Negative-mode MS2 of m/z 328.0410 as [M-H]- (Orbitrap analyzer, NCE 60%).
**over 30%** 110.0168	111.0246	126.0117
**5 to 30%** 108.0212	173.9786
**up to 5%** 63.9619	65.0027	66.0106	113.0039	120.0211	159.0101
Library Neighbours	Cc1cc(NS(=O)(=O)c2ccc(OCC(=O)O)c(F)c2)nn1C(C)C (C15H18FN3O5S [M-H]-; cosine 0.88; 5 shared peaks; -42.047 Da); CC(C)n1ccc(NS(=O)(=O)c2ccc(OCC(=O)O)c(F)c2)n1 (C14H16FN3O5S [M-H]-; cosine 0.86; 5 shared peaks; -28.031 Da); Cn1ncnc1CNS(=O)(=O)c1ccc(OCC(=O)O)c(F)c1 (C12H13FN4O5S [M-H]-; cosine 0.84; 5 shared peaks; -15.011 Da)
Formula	C12H12FN3O5S
Precursor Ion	C12H11FN3O5S-
Fragments	111.0246 C6H4FO-
Rdbe	8
Smiles	Cn1ccc(NS(=O)(=O)c2ccc(OCC(=O)O)c(F)c2)n1
